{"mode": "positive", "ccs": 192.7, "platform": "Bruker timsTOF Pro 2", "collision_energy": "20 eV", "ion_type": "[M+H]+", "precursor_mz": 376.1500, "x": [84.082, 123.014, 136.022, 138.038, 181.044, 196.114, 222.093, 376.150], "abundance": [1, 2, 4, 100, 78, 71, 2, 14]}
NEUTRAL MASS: 375.1417
FORMULA: C19H22FN3O2S
FRAGMENTS: 196.114 C11H15FNO+
RDBE: 10
GROUPS: urea, benzene ring, piperidine, thiazole, aryl fluoride
SMILES: O=C(NC(c1nccs1)C1CC1)N1CCC(Oc2ccc(F)cc2)CC1
